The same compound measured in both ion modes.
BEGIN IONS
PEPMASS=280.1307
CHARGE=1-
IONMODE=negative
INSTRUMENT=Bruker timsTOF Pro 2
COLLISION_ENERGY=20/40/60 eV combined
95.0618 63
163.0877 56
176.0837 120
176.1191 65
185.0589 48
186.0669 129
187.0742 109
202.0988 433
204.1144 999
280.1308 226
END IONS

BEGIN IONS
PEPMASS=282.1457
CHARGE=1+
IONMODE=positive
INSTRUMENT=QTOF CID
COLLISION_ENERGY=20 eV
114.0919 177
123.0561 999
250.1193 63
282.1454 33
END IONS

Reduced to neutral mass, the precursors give 281.1380 from 280.1307 as [M-H]-, 281.1384 from 282.1457 as [M+H]+.
FORMULA: C13H19N3O4
FRAGMENTS: from the [M-H]- precursor, 204.1144 C11H14N3O-; 202.0988 C11H12N3O-; 186.0669 C10H8N3O-; 176.1191 C10H14N3-; 176.0837 C9H10N3O-
SMILES: Cc1nn(C)cc1C(=O)N1CCCC1(COC)C(=O)O
NAME: 1-(1,3-dimethyl-1H-pyrazole-4-carbonyl)-2-(methoxymethyl)pyrrolidine-2-carboxylic acid
